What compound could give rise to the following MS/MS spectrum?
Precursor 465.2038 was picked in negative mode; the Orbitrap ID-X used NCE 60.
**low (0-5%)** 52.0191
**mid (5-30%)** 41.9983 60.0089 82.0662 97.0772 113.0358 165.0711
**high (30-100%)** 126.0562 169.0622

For [M-H]- the neutral molecule weighs 465.2038 + 1.0073 = 466.2111.
Mass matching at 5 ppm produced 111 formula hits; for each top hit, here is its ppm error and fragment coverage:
C19H30N8O4S 0.0 ppm, 100%
C20H36Cl2N4O4 -0.6 ppm, 96%
C23H31FN2O7 -1.0 ppm, 100%
C26H30N2O6 +1.5 ppm, 100%
C24H32F2N2O3S +1.9 ppm, 100%
Equal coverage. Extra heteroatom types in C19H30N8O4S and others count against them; C26H30N2O6 stands (+1.5 ppm, RDBE 13).
The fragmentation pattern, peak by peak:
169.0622 C7H9N2O3-, loss of C19H20O3
165.0711 C13H9-, loss of C13H20N2O6
126.0562 C6H8NO2-, loss of C20H21NO4
97.0772 C5H9N2-, loss of C21H20O6
82.0662 C5H8N-, loss of C21H21NO6
60.0089 CH2NO2-, loss of C25H27NO4
52.0191 C3H2N-, loss of C23H27NO6
41.9983 CNO-, loss of C25H29NO5; cyanate
Which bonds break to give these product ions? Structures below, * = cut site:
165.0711 *C1c2ccccc2-c2ccccc21
126.0562 *N1CCC(*)(C(=O)O)CC1
60.0089 *NC(=O)O*
The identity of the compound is O=C(O)C1(NC(=O)OC(C)(C)C)CCN(C(=O)OCC2c3ccccc3-c3ccccc32)CC1, formula C26H30N2O6.
